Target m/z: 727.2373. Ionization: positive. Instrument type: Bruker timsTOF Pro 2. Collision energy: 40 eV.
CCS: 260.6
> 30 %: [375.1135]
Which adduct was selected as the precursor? [2M+Na]+
Assigned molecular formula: C17H18F2N2O4
